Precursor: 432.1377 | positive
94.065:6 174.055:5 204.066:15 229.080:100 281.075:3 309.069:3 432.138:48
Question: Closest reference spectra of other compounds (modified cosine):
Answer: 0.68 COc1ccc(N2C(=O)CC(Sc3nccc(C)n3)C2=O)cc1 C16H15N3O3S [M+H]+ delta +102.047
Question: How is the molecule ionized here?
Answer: [M+H]+
Question: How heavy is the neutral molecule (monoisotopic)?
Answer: 431.1304
Question: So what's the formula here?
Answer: C24H21N3O3S
Question: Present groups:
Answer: amide, lactam, methoxy, thioether, benzene ring
Question: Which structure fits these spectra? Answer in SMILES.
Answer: COc1ccccc1NC(=O)CC1SC(=Nc2ccccc2)N(c2ccccc2)C1=O
Question: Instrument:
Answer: Orbitrap ID-X
Question: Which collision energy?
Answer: 20% (normalized)
